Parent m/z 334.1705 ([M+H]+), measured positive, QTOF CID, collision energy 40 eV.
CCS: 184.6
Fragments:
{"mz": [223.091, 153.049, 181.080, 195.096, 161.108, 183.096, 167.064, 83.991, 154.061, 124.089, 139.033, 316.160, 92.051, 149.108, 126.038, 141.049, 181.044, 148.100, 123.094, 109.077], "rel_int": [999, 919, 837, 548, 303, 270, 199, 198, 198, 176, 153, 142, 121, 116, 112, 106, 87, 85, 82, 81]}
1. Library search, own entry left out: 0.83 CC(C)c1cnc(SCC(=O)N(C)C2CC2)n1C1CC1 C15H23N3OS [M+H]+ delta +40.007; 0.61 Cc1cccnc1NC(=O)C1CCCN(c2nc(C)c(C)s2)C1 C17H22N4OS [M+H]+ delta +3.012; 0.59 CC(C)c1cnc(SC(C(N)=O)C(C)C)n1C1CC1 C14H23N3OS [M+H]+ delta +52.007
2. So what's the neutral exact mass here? 333.1623
3. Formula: C16H23N5OS
4. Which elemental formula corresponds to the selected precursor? C16H24N5OS+
5. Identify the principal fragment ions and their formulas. 223.091 C11H15N2OS+; 181.080 C9H13N2S+; 153.049 C7H9N2S+
6. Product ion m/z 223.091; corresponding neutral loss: C5H9N3
7. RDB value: 8
8. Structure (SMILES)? Cc1n[nH]c(C)c1NC(=O)CSc1ncc(C(C)C)n1C1CC1
